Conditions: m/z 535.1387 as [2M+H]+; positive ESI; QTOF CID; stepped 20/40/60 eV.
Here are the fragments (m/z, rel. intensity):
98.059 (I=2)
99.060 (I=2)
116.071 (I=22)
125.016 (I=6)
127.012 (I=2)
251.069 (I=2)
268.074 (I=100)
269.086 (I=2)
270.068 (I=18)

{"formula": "C13H14ClNO3", "precursor_ion": "C26H29Cl2N2O6+", "fragments": "268.074 C13H15ClNO3+, 125.016 C7H6Cl+, 116.071 C5H10NO2+", "diagnostic_ions": "125.016 = chlorobenzyl", "rdbe": "7", "smiles": "C1CN(C(=O)Cc2cccc(Cl)c2)CC1C(=O)O"}
